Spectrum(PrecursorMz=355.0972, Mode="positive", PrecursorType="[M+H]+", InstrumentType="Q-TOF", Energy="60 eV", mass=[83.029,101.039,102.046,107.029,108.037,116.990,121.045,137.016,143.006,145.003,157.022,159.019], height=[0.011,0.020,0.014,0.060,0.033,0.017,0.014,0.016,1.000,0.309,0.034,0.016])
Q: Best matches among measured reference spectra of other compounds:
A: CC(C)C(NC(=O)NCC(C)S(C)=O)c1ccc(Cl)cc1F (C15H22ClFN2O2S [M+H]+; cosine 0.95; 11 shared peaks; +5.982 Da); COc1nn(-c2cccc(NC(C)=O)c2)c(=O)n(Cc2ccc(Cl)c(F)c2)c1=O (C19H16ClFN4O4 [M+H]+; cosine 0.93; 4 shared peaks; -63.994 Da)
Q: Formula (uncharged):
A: C15H16ClFN4O3
Q: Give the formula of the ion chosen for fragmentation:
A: C15H17ClFN4O3+
Q: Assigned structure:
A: CC(C)C(NC(=O)Cn1cc(C(=O)O)nn1)c1ccc(Cl)cc1F
Q: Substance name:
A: 1-({[1-(4-chloro-2-fluorophenyl)-2-methylpropyl]carbamoyl}methyl)-1H-1,2,3-triazole-4-carboxylic acid
